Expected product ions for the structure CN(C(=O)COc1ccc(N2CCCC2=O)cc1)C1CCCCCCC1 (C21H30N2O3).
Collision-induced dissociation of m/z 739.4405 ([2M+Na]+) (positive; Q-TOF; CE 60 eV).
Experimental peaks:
MZ = [190.086,249.124,381.215];
intensity = [3,20,100];
ann = ["C11H12NO2+","C13H17N2O3+","C21H30N2NaO3+"]
Ion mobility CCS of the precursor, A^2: 272.8
